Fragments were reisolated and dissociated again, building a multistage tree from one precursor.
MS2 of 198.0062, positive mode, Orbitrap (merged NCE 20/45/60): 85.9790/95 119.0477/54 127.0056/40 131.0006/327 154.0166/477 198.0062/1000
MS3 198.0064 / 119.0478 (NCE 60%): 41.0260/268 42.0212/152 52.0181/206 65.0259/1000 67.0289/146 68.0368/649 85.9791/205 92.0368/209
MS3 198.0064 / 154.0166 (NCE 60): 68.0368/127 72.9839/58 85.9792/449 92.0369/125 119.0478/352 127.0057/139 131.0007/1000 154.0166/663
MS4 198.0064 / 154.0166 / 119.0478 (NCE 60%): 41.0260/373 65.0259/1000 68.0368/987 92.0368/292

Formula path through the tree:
C7H5ClN3O2+, minus CClO2 gives C6H5N3+
C7H5ClN3O2+, minus CO2 gives C6H5ClN3+, minus Cl gives C6H5N3+
Which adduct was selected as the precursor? [M+H]+. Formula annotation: C7H4ClN3O2. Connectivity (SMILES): OC(=O)c1cnc2ncc(Cl)cn12. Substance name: 6-chloroimidazo[1,2-a]pyrimidine-3-carboxylic acid.
